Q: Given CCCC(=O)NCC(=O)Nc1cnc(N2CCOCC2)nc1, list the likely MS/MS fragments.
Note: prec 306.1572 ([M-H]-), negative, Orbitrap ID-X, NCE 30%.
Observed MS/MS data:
306.1550  10
236.1134  100
179.0923  32
126.0549  18
